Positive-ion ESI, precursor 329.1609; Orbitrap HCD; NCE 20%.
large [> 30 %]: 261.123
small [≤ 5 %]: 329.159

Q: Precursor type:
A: [M+H]+
Q: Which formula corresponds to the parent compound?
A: C17H20N4O3
Q: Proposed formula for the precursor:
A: C17H21N4O3+
Q: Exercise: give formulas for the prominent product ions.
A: 261.123 C14H17N2O3+
Q: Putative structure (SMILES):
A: O=C(NCCn1ccnc1)c1cc2c(OC)ccc(OC)c2n1C
